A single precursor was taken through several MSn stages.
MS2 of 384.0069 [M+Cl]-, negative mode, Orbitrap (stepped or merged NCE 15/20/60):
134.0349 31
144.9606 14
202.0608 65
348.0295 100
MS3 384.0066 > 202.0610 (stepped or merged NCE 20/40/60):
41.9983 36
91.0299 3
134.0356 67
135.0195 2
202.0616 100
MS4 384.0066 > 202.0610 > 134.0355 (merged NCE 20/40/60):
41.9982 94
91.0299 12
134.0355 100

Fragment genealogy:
C16H13Cl3N3O2- -(C6H5Cl3)-> C10H8N3O2- -(C4H4O)-> C6H4N3O-
{"formula": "C16H13Cl2N3O2", "class": "Benzenoids > Benzene and substituted derivatives > Benzoic acids and derivatives", "smiles": "O=C(Nc1ccnc(NC(=O)C2CC2)c1)c1c(Cl)cccc1Cl"}
